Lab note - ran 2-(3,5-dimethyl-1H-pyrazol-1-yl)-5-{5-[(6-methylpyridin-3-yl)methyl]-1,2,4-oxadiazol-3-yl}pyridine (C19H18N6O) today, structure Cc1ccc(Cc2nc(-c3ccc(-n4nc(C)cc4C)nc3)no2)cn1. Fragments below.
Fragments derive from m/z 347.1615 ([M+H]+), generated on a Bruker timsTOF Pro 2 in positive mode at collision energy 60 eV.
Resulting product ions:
199.0985 [88]
171.0686 [100]
170.0720 [69] <C10H8N3+>
156.0687 [69] <C10H8N2+>
131.0599 [59]
118.0405 [56] <C6H4N3+>
106.0658 [53] <C7H8N+>
Ion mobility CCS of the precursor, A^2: 194.0
